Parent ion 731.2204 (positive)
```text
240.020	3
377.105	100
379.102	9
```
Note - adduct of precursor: [2M+Na]+. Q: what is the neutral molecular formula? C18H18N4O2S. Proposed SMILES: O=C(NCc1nnc(-c2ccccc2)s1)N1CCCC1c1ccco1. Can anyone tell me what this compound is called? 2-(furan-2-yl)-N-[(5-phenyl-1,3,4-thiadiazol-2-yl)methyl]pyrrolidine-1-carboxamide. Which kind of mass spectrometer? Bruker timsTOF Pro 2. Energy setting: 40 eV. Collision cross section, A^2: 258.4.
